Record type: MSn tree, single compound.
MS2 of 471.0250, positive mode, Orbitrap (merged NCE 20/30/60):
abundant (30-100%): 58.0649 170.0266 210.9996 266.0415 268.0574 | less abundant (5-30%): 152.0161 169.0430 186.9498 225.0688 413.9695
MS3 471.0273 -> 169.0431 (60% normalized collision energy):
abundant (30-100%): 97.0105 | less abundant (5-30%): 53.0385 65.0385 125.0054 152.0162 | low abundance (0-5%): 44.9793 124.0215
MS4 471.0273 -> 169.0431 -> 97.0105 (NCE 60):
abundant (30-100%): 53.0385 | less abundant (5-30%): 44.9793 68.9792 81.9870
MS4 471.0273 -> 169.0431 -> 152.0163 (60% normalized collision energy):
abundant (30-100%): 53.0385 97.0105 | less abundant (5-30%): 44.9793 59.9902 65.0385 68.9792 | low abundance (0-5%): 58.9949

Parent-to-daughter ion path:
C16H20BrN6O2S2+ -(C9H11BrN4OS)-> C7H9N2OS+ -(H3N)-> C7H6NOS+
ADDUCT: [M+H]+
FORMULA: C16H19BrN6O2S2
SMILES: CCN1CCc2c(sc(NC(=S)NC(=O)c3c(Br)cnn3C)c2C(N)=O)C1
